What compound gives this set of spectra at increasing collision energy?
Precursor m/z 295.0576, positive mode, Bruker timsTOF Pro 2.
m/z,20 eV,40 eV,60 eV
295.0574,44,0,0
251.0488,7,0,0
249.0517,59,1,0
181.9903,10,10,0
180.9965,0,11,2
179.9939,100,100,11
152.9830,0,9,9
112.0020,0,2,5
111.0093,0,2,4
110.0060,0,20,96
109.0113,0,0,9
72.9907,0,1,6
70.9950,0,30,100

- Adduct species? [M+H]+
- Assign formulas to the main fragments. 249.0517 C12H13N2S2+; 179.9939 C8H6NS2+; 110.0060 C5H4NS+
- What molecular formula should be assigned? C13H14N2O2S2
- SMILES: C(c1csc(-c2cccs2)n1)N1CCCC1C(=O)O
- Name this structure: 1-{[2-(thiophen-2-yl)-1,3-thiazol-4-yl]methyl}pyrrolidine-2-carboxylic acid
